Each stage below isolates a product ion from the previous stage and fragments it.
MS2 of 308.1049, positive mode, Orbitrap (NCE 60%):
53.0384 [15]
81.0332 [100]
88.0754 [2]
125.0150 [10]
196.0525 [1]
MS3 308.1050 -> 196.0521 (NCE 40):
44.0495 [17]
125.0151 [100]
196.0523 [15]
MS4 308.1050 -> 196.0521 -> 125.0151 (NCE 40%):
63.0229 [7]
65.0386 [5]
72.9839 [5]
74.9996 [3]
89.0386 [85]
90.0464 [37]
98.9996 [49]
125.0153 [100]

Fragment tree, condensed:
C16H19ClNO3+ -(C6H8O2)-> C10H11ClNO+ -(C3H5NO)-> C7H6Cl+
{"adduct": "[M+H]+", "formula": "C16H18ClNO3", "smiles": "COCCN(Cc1ccoc1)C(=O)Cc1ccccc1Cl"}
